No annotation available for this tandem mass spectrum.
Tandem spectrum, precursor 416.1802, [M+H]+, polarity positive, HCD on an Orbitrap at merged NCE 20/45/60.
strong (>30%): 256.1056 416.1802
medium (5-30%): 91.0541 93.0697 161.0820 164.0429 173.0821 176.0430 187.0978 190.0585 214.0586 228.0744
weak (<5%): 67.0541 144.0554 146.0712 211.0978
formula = C20H20F3N7
smiles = C1C2CN(c3nc(C)nc4cnccc34)CC2N(c2nccc(C(F)(F)F)n2)C1C
